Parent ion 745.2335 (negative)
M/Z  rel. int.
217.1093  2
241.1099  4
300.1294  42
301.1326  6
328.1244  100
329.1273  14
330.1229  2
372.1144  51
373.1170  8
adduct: [2M-H]-
neutral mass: 373.1209
formula: C17H19N5O3S
rdbe: 11
groups: carboxylic acid, amide, pyridine, pyrazole, thiazole
smiles: Cc1cc(C(=O)NCCc2nc(C(=O)O)cs2)c2cnn(C(C)C)c2n1
instrument: Bruker timsTOF Pro 2
collision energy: 40 eV
ccs: 269.0
